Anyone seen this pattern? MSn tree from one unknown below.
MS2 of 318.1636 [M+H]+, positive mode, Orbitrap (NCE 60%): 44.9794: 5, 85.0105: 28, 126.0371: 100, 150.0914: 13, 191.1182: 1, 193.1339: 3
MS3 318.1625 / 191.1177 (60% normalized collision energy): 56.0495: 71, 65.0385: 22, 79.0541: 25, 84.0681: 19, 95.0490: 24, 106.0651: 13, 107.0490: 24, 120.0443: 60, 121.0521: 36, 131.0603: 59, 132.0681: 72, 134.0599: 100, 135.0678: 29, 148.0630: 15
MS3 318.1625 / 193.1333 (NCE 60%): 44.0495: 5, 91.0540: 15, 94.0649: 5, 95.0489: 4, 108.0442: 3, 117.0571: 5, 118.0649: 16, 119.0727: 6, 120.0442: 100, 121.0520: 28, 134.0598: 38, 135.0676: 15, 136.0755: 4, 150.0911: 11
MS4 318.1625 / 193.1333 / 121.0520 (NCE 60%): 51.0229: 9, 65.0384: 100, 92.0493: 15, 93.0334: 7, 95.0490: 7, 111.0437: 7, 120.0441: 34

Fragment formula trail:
C17H24N3OS+, minus C6H9NS gives C11H15N2O+
C17H24N3OS+, minus C6H7NS gives C11H17N2O+, minus C4H10N gives C7H7NO+
FORMULA: C17H23N3OS
SMILES: c1(N2CCN(Cc3sc(C)nc3C)CC2)ccccc1OC
